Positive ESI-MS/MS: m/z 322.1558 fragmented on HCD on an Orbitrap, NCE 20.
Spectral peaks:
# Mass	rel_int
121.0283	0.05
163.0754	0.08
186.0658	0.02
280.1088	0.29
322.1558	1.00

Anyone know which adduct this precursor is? [M+H]+. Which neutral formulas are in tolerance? C13H25Cl2N5 (-0.6 ppm), C13H24ClF4NO (+0.8 ppm), C11H21ClFN7O (+1.6 ppm), C19H19N3O2 (+2.5 ppm), C13H21F2N3O4 (-4.6 ppm); 19 CHNOPSFCl formulas within 5 ppm. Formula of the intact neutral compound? C19H19N3O2. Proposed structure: CC(C)Oc1ccc(C(=O)Nc2cccc(-c3ccn[nH]3)c2)cc1.
